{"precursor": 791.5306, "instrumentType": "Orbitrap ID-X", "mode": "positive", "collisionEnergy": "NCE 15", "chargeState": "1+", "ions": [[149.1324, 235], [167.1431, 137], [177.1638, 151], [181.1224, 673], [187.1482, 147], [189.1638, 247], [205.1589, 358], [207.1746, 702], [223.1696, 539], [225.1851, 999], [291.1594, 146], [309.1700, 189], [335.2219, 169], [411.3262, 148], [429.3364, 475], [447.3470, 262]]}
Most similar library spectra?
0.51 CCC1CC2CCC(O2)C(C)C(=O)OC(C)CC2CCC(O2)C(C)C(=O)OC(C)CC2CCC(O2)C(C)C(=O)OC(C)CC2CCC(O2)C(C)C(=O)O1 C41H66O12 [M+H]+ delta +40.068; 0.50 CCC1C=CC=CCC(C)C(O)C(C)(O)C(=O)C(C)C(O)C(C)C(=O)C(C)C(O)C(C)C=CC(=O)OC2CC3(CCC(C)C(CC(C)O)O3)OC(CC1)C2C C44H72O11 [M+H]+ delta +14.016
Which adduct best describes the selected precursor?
[M+H]+
Anyone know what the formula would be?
C45H74O11
Annotated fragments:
181.1224 C11H17O2+; 167.1431 C11H19O+; 149.1324 C11H17+
Which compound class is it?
Phenylpropanoids and polyketides / Macrolides and analogues
Which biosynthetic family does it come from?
Polyketides; Macrolides; Oligomycins
Q: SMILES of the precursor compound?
CCC1C=CC=CCC(C)C(O)C(C)(O)C(=O)C(C)C(O)C(C)C(=O)C(C)C(O)C(C)C=CC(=O)OC2C(C)C(CC1)OC1(CCC(C)C(CC(C)O)O1)C2C
Record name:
Oligomycin A
Predominant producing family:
Streptomycetaceae
